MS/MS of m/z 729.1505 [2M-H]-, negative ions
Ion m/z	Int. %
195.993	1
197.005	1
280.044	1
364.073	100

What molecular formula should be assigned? C14H15N5O5S. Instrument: Bruker timsTOF Pro 2. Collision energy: 40 eV. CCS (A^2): 266.3.
